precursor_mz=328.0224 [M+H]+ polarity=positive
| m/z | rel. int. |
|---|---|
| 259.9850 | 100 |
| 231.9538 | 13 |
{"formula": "C11H14BrN5S", "groups": "thioether; imidazole; pyrimidine; aryl bromide", "smiles": "CSc1ncc(Br)c(NCCCn2ccnc2)n1", "instrument": "Orbitrap ID-X", "collision_energy": "NCE 30"}
